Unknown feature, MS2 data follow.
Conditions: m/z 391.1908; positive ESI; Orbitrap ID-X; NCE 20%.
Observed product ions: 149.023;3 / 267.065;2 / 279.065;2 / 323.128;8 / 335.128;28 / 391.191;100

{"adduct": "[M+H]+", "precursor_ion": "C25H27O4+", "neutral_losses": "C4H8 (butene) to 335.128, C5H8 (isoprene (C5H8)) to 323.128", "formula": "C25H26O4", "class": "Isoflavonoids / Isoflav-2-enes", "np_class": "Shikimates and Phenylpropanoids > Isoflavonoids", "smiles": "c12occ(-c3ccc(O)c(CC=C(C)C)c3)c(=O)c1ccc(O)c2CC=C(C)C", "name": "Erysubin f"}
